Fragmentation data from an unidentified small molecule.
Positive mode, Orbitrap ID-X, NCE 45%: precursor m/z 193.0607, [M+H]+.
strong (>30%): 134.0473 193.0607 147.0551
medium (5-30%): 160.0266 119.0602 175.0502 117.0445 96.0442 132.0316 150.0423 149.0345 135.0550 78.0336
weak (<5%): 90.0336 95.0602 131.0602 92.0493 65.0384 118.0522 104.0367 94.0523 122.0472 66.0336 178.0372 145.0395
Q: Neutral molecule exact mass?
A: 192.0535
Q: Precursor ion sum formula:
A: C9H9N2O3+
Q: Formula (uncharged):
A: C9H8N2O3
Q: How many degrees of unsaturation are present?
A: 7
Q: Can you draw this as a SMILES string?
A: O=C(O)c1c(OC)ccn2ccnc12
Q: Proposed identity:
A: 7-METHOXYIMIDAZO[1,2-A]PYRIDINE-8-CARBOXYLIC ACID
